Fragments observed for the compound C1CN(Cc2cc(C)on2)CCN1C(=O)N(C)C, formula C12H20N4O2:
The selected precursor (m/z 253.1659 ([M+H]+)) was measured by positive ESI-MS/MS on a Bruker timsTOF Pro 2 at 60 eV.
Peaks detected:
(72.0447 | 999)|(70.0288 | 177)|(83.0602 | 138)|(97.0761 | 43)|(125.0706 | 39)|(95.0607 | 37)|(68.0498 | 29)|(109.0768 | 24)|(94.0646 | 21)
Collision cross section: 157.1
